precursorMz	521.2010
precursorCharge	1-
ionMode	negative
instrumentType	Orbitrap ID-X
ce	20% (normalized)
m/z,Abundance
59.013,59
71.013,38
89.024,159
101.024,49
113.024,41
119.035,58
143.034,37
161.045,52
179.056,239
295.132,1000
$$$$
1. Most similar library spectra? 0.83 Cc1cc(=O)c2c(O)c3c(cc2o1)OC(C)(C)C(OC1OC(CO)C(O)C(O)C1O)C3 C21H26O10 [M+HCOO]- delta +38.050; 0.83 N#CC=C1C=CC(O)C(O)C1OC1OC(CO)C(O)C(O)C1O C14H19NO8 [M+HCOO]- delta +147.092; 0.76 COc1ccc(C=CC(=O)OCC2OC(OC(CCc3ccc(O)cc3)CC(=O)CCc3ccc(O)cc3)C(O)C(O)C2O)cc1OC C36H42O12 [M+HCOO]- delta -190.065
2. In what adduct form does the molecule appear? [M+HCOO]-
3. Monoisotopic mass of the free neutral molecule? 476.2046
4. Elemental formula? C25H32O9
5. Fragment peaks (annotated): 295.132 C19H19O3-; 179.056 C6H11O6-; 89.024 C3H5O3-
6. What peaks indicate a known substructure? 113.024 = hexuronic-acid or hexose ring fragment; 59.013 = acetate or sugar cross-ring ion
7. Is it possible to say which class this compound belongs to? Linear diarylheptanoids
8. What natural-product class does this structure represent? Shikimates and Phenylpropanoids > Diarylheptanoids > Linear diarylheptanoids
9. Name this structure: 1,7-bis(4-hydroxyphenyl)-5-[(2R,3R,4S,5S,6R)-3,4,5-trihydroxy-6-(hydroxymethyl)oxan-2-yl]oxyheptan-3-one
10. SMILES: O=C(CCc1ccc(O)cc1)CC(CCc1ccc(O)cc1)OC1OC(CO)C(O)C(O)C1O
11. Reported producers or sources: Betula platyphylla, Betula pendula, Alnus japonica and 11 more
